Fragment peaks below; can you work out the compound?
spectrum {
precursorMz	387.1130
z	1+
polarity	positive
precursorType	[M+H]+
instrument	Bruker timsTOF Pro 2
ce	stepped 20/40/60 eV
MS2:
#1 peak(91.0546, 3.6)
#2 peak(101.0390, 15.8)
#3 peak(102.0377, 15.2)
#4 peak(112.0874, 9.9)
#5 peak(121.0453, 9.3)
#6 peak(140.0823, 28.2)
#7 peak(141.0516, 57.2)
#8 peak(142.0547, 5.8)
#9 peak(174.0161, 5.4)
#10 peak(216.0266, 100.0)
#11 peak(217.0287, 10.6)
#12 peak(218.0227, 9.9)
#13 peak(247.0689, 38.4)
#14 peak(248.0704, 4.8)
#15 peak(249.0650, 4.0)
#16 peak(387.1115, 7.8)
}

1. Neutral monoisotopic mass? 386.1047
2. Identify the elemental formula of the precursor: C16H21F2N4OS2+
3. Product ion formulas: 247.0689 C8H15N4OS2+; 216.0266 C7H10N3OS2+; 121.0453 C8H6F+; 102.0377 C4H8NS+; 101.0390 C8H5+
4. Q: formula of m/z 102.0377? C4H8NS+
5. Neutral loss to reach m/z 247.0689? C8H6F2
6. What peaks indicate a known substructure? 91.0546 = benzyl/tropylium
7. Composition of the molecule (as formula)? C16H20F2N4OS2
8. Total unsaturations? 8
9. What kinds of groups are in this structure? amide, thioether, benzene ring, aryl fluoride
10. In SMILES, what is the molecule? CCCNc1nnc(SCC(=O)N(C)C(C)c2ccc(F)c(F)c2)s1
